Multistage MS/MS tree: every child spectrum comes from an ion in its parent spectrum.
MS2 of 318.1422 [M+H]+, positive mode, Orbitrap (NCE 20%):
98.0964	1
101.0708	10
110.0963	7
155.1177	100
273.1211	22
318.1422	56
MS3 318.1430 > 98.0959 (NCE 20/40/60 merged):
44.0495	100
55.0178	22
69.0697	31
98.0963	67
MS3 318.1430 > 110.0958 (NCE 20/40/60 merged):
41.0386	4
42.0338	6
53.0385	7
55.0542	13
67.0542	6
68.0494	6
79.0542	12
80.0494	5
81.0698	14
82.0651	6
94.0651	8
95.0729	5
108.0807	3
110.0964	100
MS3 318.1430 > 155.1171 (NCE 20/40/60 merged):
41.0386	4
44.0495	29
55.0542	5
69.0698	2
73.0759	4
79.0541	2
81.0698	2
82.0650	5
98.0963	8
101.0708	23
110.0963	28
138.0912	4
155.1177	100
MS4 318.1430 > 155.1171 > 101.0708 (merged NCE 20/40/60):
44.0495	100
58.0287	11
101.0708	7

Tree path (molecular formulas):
C14H19F3N3O2+ -(C8H7F3N2O2)-> C6H12N+
C14H19F3N3O2+ -(C7H7F3N2O2)-> C7H12N+
C14H19F3N3O2+ -(C6H4F3NO)-> C8H15N2O+ -(C4H6)-> C4H9N2O+
1. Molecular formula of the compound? C14H18F3N3O2
2. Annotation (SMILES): NC(=O)CN1CCCC(COc2ncccc2C(F)(F)F)C1
